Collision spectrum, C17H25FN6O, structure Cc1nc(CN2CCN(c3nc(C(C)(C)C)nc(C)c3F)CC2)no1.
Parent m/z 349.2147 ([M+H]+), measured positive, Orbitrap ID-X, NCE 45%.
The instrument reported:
Abundant, above 30% of base peak: 210.1402 [C11H17FN3+], 236.1561 [C13H19FN3+], 82.0648 [C5H8N+]
Less abundant, 5-30%: 265.1826 [C14H22FN4+], 184.1245 [C9H15FN3+], 245.1763 [C14H21N4+], 56.0492 [C3H6N+], 80.0491 [C5H6N+]
Low abundance, below 5%: 196.1243 [C10H15FN3+]
